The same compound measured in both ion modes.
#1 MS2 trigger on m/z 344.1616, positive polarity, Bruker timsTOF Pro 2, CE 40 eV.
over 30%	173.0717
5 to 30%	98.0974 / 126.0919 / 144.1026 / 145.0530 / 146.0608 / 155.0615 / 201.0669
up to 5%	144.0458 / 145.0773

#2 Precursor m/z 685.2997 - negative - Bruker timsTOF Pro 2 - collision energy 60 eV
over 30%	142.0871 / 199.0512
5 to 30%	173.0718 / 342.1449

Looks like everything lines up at 343.1543 from 344.1616 as [M+H]+, 343.1535 from 685.2997 as [2M-H]- neutral.
FORMULA	C18H21N3O4
FRAGMENTS	from the [M+H]+ precursor, 173.0717 C10H9N2O+; 155.0615 C10H7N2+; 146.0608 C9H8NO+; 126.0919 C7H12NO+; 98.0974 C6H12N+
SMILES	C1C(C)CC(C(=O)O)CN1C(=O)Cc1nn(C)c(=O)c2ccccc12
